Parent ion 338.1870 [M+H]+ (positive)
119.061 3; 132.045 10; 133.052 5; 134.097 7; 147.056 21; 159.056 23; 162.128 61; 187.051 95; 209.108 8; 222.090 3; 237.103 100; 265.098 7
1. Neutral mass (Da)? 337.1790
2. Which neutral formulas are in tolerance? C20H23N3O2 (+2.1 ppm), C17H27ClF3N (+3.9 ppm), C12H28ClN7S (-5.4 ppm), C16H29ClFNO3 (-6.8 ppm), C13H28N3O5P (+9.1 ppm); 30 CHNOPSFCl formulas within 10 ppm
3. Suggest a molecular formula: C20H23N3O2
4. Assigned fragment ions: 237.103 C15H13N2O+; 187.051 C10H7N2O2+; 162.128 C11H16N+; 159.056 C9H7N2O+; 147.056 C8H7N2O+
5. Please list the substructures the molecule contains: amide; lactam; tertiary amine; benzene ring
6. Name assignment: 2-(diethylamino)-N-(2-oxo-2,3-dihydro-1H-indol-5-yl)-2-phenylacetamide
7. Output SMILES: CCN(CC)C(C(=O)Nc1ccc2c(c1)CC(=O)N2)c1ccccc1
8. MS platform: Bruker timsTOF Pro 2
9. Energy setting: 40 eV
10. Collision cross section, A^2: 188.5
